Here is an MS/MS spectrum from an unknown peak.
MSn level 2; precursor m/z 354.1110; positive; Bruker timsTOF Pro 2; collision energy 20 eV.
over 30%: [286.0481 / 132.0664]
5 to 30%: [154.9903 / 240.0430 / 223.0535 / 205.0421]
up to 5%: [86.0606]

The [M+H]+ assignment implies a neutral mass of 354.1110 - 1.0073 = 353.1037 Da.
Accurate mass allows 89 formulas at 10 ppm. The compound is C17H20ClNO5 (+2.0 ppm, 8 rings plus double bonds).
Subformula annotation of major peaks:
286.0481 C12H13ClNO5+, loss of C5H8
240.0430 C11H11ClNO3+, loss of C6H10O2
223.0535 C12H12ClO2+, loss of C5H9NO3
205.0421 C12H10ClO+, loss of C5H11NO4
154.9903 C7H4ClO2+, loss of C10H17NO3
132.0664 C5H10NO3+, loss of C12H11ClO2
Answer: C17H20ClNO5, O=C(O)C1CN(C(=O)c2cc(Cl)ccc2OC2CCCC2)CCO1
